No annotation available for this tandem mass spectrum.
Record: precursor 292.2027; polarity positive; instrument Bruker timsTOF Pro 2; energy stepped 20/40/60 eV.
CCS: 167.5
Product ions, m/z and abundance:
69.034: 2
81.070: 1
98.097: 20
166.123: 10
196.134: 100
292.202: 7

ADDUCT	[M+H]+
FORMULA	C16H25N3O2
SMILES	Cc1cc(C)n(CC2CCCCN2C(=O)C2CCOC2)n1
NAME	2-[(3,5-dimethyl-1H-pyrazol-1-yl)methyl]-1-(oxolane-3-carbonyl)piperidine
